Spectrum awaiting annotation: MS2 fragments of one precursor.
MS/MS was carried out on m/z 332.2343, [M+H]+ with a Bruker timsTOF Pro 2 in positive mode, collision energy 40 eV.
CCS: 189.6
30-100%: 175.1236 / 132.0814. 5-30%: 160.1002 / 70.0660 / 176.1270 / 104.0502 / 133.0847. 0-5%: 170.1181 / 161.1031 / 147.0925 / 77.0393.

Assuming [M+H]+, subtracting the adduct gives 332.2343 - 1.0073 = 331.2270 Da for the neutral.
Against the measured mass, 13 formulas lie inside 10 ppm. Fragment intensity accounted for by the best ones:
C19H29N3O2 +3.2 ppm, 83%
C12H26FN9O +7.8 ppm, 9%
C24H29N -9.0 ppm, 29%
m/z 175.1236 -> C11H15N2+ (from C19H29N3O2); no match within C24H29N.
The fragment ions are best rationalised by C19H29N3O2 (delta +3.2 ppm, RDBE 7).
Peak-by-peak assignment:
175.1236 C11H15N2+, loss of C8H15NO2
160.1002 C10H12N2+, loss of C9H18NO2
104.0502 C7H6N+, loss of C12H24N2O2
70.0660 C4H8N+, loss of C15H22N2O2
Fragmentation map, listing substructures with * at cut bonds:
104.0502 *CCc1ccncc1
What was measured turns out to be O=C(CCc1ccncc1)NC1CCN(C2CCCCC2O)CC1, i.e. C19H29N3O2.
